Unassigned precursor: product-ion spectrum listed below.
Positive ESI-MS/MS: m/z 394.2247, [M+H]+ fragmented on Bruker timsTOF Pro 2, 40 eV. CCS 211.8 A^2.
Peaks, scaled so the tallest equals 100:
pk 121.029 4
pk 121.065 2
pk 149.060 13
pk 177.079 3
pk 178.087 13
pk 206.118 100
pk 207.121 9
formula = C22H27N5O2
smiles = CCOc1cccc(C(=O)N(C)CCN2CCN(c3ccc(C#N)nc3)CC2)c1
